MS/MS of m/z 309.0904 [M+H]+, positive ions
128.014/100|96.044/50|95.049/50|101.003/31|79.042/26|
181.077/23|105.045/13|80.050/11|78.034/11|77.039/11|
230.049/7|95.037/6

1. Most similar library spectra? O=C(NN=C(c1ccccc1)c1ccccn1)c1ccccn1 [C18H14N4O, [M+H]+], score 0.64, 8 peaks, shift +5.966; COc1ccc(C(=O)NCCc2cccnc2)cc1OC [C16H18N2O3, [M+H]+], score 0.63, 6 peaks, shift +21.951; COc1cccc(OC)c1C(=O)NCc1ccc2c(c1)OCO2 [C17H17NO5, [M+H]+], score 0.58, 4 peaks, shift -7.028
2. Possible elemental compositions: C17H13ClN4 (+0.8 ppm), C9H19F2O7P (-1.7 ppm), C11H20ClF3O2S (+2.1 ppm), C8H19Cl2FN4O3 (+4.2 ppm); 34 CHNOPSFCl formulas within 5 ppm
3. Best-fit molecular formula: C17H13ClN4
4. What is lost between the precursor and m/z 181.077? C5H5ClN2
5. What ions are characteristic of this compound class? 77.039 = phenyl
6. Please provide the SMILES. c1ccc(C(=NNc2ccc(Cl)cn2)c2ccccn2)cc1
7. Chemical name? JIB 04
8. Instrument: Orbitrap ID-X
9. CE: NCE 60
